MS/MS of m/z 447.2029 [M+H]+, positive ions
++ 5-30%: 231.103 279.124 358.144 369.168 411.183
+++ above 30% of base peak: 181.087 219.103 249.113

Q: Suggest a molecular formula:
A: C24H30O8
Q: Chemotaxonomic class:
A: Furanoid lignans
Q: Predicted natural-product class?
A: Shikimates and Phenylpropanoids; Lignans; Furofuranoid lignans
Q: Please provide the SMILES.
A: COc1cc(C2OCC3C(c4cc(OC)c(OC)c(OC)c4)OCC23)cc(OC)c1OC
Q: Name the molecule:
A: Yangambin
Q: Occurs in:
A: Magnolia biondii, Artemisia arborescens, Virola elongata, Piper caninum, among others
Q: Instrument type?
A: Orbitrap ID-X
Q: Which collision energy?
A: NCE 15
